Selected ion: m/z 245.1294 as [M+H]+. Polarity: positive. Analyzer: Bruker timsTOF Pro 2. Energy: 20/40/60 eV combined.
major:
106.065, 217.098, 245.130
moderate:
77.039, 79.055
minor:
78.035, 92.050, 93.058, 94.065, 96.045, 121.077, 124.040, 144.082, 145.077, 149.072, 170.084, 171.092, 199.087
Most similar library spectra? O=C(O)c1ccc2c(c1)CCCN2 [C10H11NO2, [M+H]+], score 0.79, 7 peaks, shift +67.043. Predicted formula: C14H16N2O2. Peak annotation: 217.098 C12H13N2O2+; 106.065 C7H8N+; 77.039 C6H5+. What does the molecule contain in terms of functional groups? imide; pyridine. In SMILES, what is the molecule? Cc1cncc(CN2C(=O)CC3(CCC3)C2=O)c1.
